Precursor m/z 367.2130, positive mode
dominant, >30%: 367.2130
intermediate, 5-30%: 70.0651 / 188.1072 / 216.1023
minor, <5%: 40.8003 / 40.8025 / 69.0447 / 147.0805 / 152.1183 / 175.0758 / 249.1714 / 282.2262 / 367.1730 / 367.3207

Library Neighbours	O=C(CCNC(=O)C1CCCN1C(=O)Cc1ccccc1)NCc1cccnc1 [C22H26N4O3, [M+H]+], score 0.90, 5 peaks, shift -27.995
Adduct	[M+H]+
Candidate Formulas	C21H26N4O2 (+0.4 ppm), C18H35FO2S2 (-1.4 ppm), C11H24F2N10O2 (+1.5 ppm), C13H30N6O4S (+2.2 ppm); 22 CHNOPSFCl formulas within 5 ppm
Formula	C21H26N4O2
Precursor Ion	C21H27N4O2+
Fragments	216.1023 C13H14NO2+; 188.1072 C12H14NO+; 152.1183 C8H14N3+; 70.0651 C4H8N+
Diagnostic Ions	70.0651 = pyrrolinium (proline/pyrrolidine immonium)
Smiles	N1(C(=O)Cc2ccccc2)CCCC1C(=O)N1CCC(n2ccnc2)CC1
Instrument	Orbitrap ID-X
Collision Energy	NCE 20
